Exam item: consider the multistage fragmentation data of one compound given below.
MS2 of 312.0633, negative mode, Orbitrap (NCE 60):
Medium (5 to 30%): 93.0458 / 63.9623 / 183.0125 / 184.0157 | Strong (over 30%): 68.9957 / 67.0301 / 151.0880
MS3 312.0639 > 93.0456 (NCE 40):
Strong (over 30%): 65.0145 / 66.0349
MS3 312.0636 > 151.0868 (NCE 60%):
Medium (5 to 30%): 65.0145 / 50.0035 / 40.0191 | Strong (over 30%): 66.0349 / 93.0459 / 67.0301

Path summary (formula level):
C10H13F3N3O3S- -(C5H8F3NO3S)-> C5H5N2-
C10H13F3N3O3S- -(C2H2F3NO2S)-> C8H11N2O-
ADDUCT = [M-H]-
FORMULA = C10H14F3N3O3S
SMILES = O=S(=O)(NCC(F)(F)F)c1cnn(C2CCOCC2)c1
